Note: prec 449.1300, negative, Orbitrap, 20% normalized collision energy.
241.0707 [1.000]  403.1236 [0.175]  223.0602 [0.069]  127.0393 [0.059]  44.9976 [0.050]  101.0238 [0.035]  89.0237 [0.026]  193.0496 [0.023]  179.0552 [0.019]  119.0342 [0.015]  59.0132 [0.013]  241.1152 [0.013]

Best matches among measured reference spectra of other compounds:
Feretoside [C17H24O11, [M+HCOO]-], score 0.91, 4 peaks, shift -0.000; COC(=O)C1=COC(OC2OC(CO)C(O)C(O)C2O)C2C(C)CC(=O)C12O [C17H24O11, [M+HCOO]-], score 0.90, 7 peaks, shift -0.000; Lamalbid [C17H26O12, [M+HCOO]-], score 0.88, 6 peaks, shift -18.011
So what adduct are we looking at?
[M+HCOO]-
Candidate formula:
C17H24O11
Assign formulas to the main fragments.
403.1236 C17H23O11-; 241.0707 C11H13O6-; 223.0602 C11H11O5-; 127.0393 C6H7O3-; 44.9976 CHO2-
What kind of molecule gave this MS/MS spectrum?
Lipids and lipid-like molecules > Prenol lipids > Terpene glycosides
Biosynthetic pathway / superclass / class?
Terpenoids / Monoterpenoids
Structure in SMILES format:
C1(OC2OC(CO)C(O)C(O)C2O)OC=C(C(=O)OC)C2C=CC(O)(CO)C12
Name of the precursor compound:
Gardenoside
Source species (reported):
Gardenia jasminoides, Galium mollugo, Catunaregam nilotica, Tocoyena formosa, among others
